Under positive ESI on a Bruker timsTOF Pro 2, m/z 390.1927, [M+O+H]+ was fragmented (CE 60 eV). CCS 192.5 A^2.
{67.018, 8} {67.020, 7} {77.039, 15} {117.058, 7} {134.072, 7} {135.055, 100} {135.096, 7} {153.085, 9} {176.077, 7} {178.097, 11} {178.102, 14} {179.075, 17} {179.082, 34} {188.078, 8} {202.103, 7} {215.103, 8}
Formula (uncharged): C19H24FN5O2. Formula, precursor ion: C19H25FN5O3+. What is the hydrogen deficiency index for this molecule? 10. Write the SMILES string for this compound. CC1Cc2c(C(=O)N3CCCN(c4cncc(F)c4)CC3)n[nH]c2C(C)O1.
